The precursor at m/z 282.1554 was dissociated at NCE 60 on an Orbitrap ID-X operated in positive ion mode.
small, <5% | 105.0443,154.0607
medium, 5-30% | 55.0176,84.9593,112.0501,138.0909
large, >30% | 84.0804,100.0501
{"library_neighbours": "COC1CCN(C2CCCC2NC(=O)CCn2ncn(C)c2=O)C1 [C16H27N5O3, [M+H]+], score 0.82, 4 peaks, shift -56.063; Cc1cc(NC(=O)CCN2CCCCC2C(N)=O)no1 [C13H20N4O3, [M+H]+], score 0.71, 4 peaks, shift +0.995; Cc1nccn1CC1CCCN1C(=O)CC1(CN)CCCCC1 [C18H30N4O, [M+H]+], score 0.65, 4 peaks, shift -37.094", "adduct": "[M+H]+", "formula": "C12H19N5O3", "smiles": "Cn1cnn(CCC(=O)N2CCCCC2C(N)=O)c1=O", "name": "1-[3-(4-methyl-5-oxo-4,5-dihydro-1H-1,2,4-triazol-1-yl)propanoyl]piperidine-2-carboxamide"}
